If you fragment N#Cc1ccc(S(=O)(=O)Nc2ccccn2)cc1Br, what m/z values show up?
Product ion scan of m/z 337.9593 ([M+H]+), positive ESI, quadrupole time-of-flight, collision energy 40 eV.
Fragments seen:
67.0412=24, 78.0329=4 "C5H4N+", 94.0525=100 "C5H6N2+", 179.9440=2 "C7H3BrN+", 193.0639=5
Ion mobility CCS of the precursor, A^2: 168.7
